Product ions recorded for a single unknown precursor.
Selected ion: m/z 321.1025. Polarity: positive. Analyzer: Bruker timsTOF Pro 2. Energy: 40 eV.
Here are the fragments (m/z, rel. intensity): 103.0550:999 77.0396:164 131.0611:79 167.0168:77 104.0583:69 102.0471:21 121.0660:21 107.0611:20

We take [M+H]+, so the intact neutral weighs 321.1025 - 1.0073 = 320.0952 Da.
Formula: C14H16N4O3S, +2.8 ppm, RDBE 9 (one of 73 candidates at 10 ppm).
Annotated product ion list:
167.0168 C8H7O2S+, loss of C6H10N4O
103.0550 C8H7+, loss of C6H10N4O3S
77.0396 C6H5+, loss of C8H12N4O3S; phenyl
Substructure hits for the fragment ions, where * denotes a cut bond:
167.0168 *S(=O)(=O)c1ccc(C=C)cc1
103.0550 *c1ccc(C=C)cc1
77.0396 *c1ccc(*)cc1
The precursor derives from {1-[1-(4-ethenylbenzenesulfonyl)azetidin-3-yl]-1H-1,2,3-triazol-4-yl}methanol (C14H16N4O3S), SMILES C=Cc1ccc(S(=O)(=O)N2CC(n3cc(CO)nn3)C2)cc1.
